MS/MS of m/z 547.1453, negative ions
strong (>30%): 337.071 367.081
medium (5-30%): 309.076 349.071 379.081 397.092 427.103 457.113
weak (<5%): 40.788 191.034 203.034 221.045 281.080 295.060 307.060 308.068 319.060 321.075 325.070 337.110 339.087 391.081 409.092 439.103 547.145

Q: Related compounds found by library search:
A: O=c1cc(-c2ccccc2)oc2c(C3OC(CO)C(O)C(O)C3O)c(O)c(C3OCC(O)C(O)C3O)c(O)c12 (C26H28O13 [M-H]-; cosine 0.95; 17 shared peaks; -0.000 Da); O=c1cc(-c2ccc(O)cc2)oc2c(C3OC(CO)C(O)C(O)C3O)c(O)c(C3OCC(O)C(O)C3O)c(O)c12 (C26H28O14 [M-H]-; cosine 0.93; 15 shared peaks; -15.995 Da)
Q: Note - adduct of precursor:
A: [M-H]-
Q: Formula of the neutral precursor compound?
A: C26H28O13
Q: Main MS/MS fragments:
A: 457.113 C23H21O10-, 427.103 C22H19O9-, 397.092 C21H17O8-, 379.081 C21H15O7-, 367.081 C20H15O7-, 349.071 C20H13O6-, 337.071 C19H13O6-, 309.076 C18H13O5-
Q: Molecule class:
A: Flavonoid glycosides
Q: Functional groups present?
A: phenol, alcohol, benzene ring
Q: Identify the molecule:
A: Chrysin 6-C-glucoside 8-C-arabinoside
Q: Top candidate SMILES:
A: O=c1cc(-c2ccccc2)oc2c(C3OCC(O)C(O)C3O)c(O)c(C3OC(CO)C(O)C(O)C3O)c(O)c12
Q: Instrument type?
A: Orbitrap ID-X
Q: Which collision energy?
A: NCE 45
